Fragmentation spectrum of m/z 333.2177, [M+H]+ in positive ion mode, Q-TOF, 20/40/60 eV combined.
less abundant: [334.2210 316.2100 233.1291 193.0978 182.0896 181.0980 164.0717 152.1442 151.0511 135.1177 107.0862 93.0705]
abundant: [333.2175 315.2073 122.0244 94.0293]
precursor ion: C19H29N2O3+
fragments: 315.2073 C19H27N2O2+, 122.0244 C6H4NO2+, 94.0293 C5H4NO+
formula: C19H28N2O3
smiles: CC(C)Oc1ccc(C(=O)N2CCCC2C2CCCCC2O)nc1
name: 2-{1-[5-(propan-2-yloxy)pyridine-2-carbonyl]pyrrolidin-2-yl}cyclohexan-1-ol
